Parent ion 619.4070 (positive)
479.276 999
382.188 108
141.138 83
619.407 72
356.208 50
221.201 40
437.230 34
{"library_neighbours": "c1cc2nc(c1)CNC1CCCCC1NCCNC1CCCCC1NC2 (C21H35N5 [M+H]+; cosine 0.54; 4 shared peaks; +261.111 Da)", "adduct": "[M+H]+", "formula": "C34H50N8O3", "precursor_ion": "C34H51N8O3+", "class": "Organoheterocyclic compounds > Pteridines and derivatives", "smiles": "C1(CN2CCN(C3CCC(NC(=O)c4ccc(Nc5ncc6c(n5)N(C(C)C)C(CC)C(=O)N6C)c(OC)c4)CC3)CC2)CC1", "name": "Volasertib", "instrument": "Orbitrap ID-X", "collision_energy": "NCE 30%"}
